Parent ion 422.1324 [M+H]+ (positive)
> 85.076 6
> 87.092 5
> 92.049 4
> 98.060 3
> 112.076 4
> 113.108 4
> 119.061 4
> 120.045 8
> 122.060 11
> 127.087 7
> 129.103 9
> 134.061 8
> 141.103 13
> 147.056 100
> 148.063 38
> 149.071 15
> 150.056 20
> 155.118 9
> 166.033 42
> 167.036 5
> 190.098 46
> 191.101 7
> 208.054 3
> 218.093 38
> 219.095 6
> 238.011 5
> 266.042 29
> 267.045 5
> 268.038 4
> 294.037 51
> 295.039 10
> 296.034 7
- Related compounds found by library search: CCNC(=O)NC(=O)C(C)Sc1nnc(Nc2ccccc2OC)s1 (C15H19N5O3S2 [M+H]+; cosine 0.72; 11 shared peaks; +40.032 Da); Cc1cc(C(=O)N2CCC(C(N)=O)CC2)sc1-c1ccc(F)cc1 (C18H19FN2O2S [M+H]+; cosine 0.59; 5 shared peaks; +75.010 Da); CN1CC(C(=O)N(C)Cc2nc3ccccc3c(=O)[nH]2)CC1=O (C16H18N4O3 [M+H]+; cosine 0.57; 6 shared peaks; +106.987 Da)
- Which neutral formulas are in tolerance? C18H23N5O3S2 (+2.1 ppm), C13H23F4N5O2S2 (+5.2 ppm), C18H17F6N3O2 (+6.2 ppm), C10H21F6N5O4S (+7.8 ppm); 195 CHNOPSFCl formulas within 10 ppm
- Predicted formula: C18H23N5O3S2
- Can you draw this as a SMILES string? COc1ccccc1Nc1nnc(SC(C)C(=O)N2CCN(C(C)=O)CC2)s1
- Which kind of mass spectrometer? Bruker timsTOF Pro 2
- CE: 40 eV
- CCS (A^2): 193.4
